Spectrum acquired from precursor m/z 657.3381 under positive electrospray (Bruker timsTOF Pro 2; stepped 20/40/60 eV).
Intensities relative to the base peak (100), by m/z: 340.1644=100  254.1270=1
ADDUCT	[2M+Na]+
FORMULA	C17H23N3O3
SMILES	COC(=O)CCN(CC(C)C)C(=O)c1nc(C)n2ccccc12
